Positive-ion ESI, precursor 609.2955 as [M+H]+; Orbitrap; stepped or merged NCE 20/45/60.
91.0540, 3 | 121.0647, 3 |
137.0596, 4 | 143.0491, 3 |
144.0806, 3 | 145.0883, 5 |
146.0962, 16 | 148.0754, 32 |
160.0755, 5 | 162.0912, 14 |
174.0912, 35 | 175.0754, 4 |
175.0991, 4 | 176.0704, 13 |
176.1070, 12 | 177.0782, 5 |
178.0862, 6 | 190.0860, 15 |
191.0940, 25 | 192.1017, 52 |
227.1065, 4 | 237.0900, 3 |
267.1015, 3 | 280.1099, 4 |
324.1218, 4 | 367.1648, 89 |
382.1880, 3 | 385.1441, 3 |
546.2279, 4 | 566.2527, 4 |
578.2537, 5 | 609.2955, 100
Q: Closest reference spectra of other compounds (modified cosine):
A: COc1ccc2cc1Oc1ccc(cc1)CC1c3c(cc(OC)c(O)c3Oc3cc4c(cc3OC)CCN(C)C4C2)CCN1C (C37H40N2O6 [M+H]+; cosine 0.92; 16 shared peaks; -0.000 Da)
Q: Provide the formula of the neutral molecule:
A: C37H40N2O6
Q: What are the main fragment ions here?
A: 578.2537 C36H36NO6+, 566.2527 C35H36NO6+, 546.2279 C35H32NO5+
Q: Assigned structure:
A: COc1ccc2cc1Oc1ccc(cc1)CC1c3cc(c(OC)cc3CCN1C)Oc1c(O)c(OC)cc3c1C(C2)N(C)CC3
Q: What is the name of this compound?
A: Fangchinoline
Q: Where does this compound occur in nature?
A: Stephania tetrandra, Cyclea burmanii and others
